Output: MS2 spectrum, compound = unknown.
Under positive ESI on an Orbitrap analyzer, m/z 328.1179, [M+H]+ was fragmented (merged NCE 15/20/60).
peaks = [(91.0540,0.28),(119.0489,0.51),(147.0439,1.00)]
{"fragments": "147.0439 C9H7O2+, 119.0489 C8H7O+, 91.0540 C7H7+", "formula": "C18H17NO5", "rdbe": "11", "name": "(2S)-3-(4-hydroxyphenyl)-2-[3-(4-hydroxyphenyl)prop-2-enamido]propanoic acid", "smiles": "O=C(C=Cc1ccc(O)cc1)NC(Cc1ccc(O)cc1)C(=O)O", "reported_from": "Theobroma cacao, Allium atroviolaceum"}
